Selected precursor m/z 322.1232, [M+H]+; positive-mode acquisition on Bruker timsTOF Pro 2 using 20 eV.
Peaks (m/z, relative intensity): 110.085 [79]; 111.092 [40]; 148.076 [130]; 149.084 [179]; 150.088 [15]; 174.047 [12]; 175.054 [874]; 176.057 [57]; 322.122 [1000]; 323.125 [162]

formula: C15H19N3O3S
name: 2-methyl-4-[(1,3,5-trimethyl-1H-pyrazol-4-yl)sulfonyl]-3,4-dihydro-2H-1,4-benzoxazine
smiles: Cc1nn(C)c(C)c1S(=O)(=O)N1CC(C)Oc2ccccc21
